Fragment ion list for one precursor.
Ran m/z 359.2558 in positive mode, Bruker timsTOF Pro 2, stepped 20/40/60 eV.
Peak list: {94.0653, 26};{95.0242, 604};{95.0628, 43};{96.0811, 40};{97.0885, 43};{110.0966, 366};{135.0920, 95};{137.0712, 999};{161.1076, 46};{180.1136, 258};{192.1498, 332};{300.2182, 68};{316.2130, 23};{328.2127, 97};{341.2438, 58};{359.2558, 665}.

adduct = [M+H]+
formula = C19H30N6O
smiles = CC(C)n1ccc(C(=O)N(C)CC2CCCN(C)C2c2ccnn2C)n1
